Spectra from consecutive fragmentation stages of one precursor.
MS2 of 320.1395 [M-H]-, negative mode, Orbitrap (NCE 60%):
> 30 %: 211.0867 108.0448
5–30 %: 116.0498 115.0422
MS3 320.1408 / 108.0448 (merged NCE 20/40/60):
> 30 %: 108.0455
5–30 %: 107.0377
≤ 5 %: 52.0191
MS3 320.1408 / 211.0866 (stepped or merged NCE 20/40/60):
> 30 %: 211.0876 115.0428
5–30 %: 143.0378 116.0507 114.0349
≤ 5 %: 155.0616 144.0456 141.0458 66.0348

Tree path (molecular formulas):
C19H18N3O2-, minus C13H12N2O gives C6H6NO-
C19H18N3O2-, minus C6H7NO gives C13H11N2O-
Formula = C19H19N3O2
Smiles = c1cc2cc[nH]c2cc1C(=O)N1CCC(Oc2ccc(C)cn2)C1
